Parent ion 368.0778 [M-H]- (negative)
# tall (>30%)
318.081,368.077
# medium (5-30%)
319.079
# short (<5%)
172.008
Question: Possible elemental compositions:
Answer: C17H17F2NO4S (+1.2 ppm), C15H23Cl2FNO2P (+6.3 ppm), C14H21F2NO4S2 (-7.9 ppm); 124 CHNOPSFCl formulas within 10 ppm
Question: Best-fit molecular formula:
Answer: C17H17F2NO4S
Question: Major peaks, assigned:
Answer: 318.081 C16H16NO4S-
Question: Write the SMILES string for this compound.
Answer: O=S(=O)(NCC1CCOc2ccccc21)c1ccccc1OC(F)F
Question: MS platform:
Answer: Bruker timsTOF Pro 2
Question: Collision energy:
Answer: 20 eV
Question: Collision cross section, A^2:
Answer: 179.0
